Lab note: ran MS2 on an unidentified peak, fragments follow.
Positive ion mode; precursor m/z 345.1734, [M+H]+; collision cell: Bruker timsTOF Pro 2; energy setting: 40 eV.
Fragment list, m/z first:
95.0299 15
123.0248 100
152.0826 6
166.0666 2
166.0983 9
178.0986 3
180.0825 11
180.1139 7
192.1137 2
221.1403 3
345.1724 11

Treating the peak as [M+H]+ leaves a neutral of 345.1734 - 1.0073 = 344.1661 Da.
Q: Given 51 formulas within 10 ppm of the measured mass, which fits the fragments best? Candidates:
C15H22F2N4O3 +0.4 ppm, 100%
C11H21FN10S +1.7 ppm, 100%
C18H21FN4O2 +3.7 ppm, 100%
Fragments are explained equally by C18H21FN4O2 and C15H22F2N4O3; identified formula C18H21FN4O2 (+3.7 ppm, RDBE 10).
Fragment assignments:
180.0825 C10H11FNO+, loss of C8H11N3O
123.0248 C7H4FO+, loss of C11H18N4O
95.0299 C6H4F+, loss of C12H18N4O2
Identified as 1-(3-fluorobenzoyl)-4-(4-methoxy-6-methylpyrimidin-2-yl)-1,4-diazepane (C18H21FN4O2); SMILES: COc1cc(C)nc(N2CCCN(C(=O)c3cccc(F)c3)CC2)n1
